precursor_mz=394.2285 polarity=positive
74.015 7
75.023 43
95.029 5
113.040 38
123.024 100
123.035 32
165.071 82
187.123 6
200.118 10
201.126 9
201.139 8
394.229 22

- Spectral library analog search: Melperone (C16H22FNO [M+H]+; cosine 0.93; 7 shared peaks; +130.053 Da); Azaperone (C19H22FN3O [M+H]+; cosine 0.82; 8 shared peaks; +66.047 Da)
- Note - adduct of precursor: [M+H]+
- Formulas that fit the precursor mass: C16H29F6N3O (-0.7 ppm), C24H28FN3O (-1.1 ppm), C18H36ClN3O2S (-1.2 ppm), C20H37Cl2NO2 (+2.8 ppm), C19H37ClNO3P (+3.2 ppm); 23 CHNOPSFCl formulas within 5 ppm
- What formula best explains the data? C24H28FN3O
- What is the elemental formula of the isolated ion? C24H29FN3O+
- Major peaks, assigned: 201.126 C12H15N3+; 200.118 C12H14N3+; 165.071 C10H10FO+; 123.024 C7H4FO+; 75.023 C6H3+
- To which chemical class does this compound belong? Organic oxygen compounds > Organooxygen compounds > Carbonyl compounds
- Structural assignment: CN1CCN2c3c(cccc31)C1CN(CCCC(=O)c3ccc(F)cc3)CCC12
- Compound: lumateperone
- MS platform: Orbitrap ID-X, MSn scans merged into one pseudo-MS2
- Energy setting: NCE 20/40/45/60 merged
